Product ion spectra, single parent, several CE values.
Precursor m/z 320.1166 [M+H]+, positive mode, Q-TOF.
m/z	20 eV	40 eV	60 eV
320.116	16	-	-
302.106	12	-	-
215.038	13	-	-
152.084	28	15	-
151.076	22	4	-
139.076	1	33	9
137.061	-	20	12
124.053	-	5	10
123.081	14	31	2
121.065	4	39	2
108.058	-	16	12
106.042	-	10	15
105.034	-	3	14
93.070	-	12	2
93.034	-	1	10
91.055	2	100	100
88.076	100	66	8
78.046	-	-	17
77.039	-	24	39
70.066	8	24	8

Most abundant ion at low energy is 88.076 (C4H10NO+); at high energy it is 91.055 (C7H7+).
- Peak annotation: 302.106 C13H20NO5S+, 215.038 C9H11O4S+, 152.084 C9H12O2+, 151.076 C9H11O2+, 139.076 C8H11O2+, 137.061 C8H9O2+, 123.081 C8H11O+, 121.065 C8H9O+
- Elemental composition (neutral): C13H21NO6S
- Structure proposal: COc1cc(S(=O)(=O)N(CCO)CCO)c(OC)cc1C
- Assigned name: N,N-bis(2-hydroxyethyl)-2,5-dimethoxy-4-methylbenzene-1-sulfonamide
